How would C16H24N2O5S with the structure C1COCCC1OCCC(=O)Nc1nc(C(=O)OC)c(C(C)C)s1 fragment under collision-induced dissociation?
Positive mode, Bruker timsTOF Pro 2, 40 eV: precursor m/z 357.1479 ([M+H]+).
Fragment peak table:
| m/z (Th) | Relative intensity | ion |
| :--- | :--- | :--- |
| 83.050 | 70 | C5H7O+ |
| 141.049 | 74 | C6H9N2S+ |
| 153.048 | 8 | C7H9N2S+ |
| 169.043 | 100 | C7H9N2OS+ |
| 171.059 | 21 | C7H11N2OS+ |
| 181.043 | 31 | C8H9N2OS+ |
| 223.054 | 15 | C10H11N2O2S+ |
| 241.065 | 19 | C10H13N2O3S+ |
Collision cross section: 182.0
